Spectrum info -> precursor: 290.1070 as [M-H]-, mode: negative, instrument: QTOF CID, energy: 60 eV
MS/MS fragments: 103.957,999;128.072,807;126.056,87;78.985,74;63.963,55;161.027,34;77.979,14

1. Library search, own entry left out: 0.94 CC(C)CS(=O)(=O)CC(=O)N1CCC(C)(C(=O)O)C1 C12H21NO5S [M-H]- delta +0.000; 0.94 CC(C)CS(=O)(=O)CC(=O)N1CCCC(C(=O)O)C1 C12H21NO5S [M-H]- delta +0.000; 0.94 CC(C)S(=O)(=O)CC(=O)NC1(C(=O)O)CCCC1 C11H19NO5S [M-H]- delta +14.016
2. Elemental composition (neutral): C12H21NO5S
3. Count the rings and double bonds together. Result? 3
4. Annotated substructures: carboxylic acid; amide; sulfone; piperidine
5. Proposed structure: OC(=O)C1CCN(C(=O)CS(=O)(=O)C(C)(C)C)CC1
